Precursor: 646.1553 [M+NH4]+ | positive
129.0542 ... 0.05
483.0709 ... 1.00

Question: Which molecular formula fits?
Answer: C33H24O13
Question: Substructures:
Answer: phenol; alcohol; glycoside; benzene ring
Question: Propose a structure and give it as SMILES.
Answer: CC1OC(Oc2ccc3ccc(=O)oc3c2-c2c(O)ccc3cc(Oc4ccc5ccc(=O)oc5c4)c(=O)oc23)C(O)C(O)C1O
Question: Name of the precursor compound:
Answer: Edgeworoside A
Question: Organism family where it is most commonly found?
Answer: Thymelaeaceae
Question: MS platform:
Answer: Orbitrap ID-X
Question: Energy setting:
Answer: 15% (normalized)
